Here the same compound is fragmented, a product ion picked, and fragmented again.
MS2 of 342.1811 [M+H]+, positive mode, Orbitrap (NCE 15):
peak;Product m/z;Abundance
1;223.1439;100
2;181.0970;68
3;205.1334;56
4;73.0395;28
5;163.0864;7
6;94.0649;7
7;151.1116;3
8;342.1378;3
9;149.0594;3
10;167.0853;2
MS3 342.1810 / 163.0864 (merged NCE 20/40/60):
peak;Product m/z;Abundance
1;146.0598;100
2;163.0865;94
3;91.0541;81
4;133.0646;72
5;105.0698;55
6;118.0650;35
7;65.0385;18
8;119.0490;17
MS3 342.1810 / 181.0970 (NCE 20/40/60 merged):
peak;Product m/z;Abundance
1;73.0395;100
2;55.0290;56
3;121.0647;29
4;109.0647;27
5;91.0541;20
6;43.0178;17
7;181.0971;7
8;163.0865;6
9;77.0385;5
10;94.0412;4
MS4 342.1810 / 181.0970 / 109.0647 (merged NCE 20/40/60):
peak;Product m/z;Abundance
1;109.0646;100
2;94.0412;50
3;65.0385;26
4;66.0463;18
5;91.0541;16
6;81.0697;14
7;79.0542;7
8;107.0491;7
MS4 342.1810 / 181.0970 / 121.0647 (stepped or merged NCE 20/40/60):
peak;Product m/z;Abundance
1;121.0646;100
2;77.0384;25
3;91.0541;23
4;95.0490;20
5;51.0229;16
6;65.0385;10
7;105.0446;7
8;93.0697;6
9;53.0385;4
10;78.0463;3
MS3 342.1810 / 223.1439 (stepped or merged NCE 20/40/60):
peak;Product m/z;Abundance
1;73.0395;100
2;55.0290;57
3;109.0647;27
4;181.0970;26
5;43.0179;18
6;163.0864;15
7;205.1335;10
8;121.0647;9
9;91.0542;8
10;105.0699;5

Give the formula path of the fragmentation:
C19H24N3O3+, minus C10H13NO2 gives C9H11N2O+
C19H24N3O3+, minus C10H11NO gives C9H13N2O2+, minus C2H4N2O gives C7H9O+
C19H24N3O3+, minus C10H11NO gives C9H13N2O2+, minus CH4N2O gives C8H9O+
C19H24N3O3+, minus C7H5NO gives C12H19N2O2+
1. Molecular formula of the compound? C19H23N3O3
2. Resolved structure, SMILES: Cc1ccc(C(C)C)c(OCC(=O)NNC(=O)Nc2ccccc2)c1
